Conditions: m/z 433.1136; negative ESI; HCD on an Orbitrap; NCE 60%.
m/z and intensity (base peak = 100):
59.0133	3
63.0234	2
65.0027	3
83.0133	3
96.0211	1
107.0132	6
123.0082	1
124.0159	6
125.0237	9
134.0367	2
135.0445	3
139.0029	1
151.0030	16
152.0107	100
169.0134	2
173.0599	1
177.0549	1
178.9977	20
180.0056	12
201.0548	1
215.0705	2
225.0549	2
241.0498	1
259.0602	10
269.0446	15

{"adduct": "[M-H]-", "formula": "C21H22O10", "smiles": "CC1OC(OC2C(=O)c3c(O)cc(O)cc3OC2c2ccc(O)cc2)C(O)C(O)C1O", "name": "Isoengeletin", "reported_from": "Vitis vinifera, Smilax glabra, Smilax china, among others"}
